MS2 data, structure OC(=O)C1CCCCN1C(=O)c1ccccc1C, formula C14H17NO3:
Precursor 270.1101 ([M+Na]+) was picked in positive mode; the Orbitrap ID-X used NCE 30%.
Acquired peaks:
dominant (> 30 %): m/z 106.0623 159.0413 270.1097 84.0806
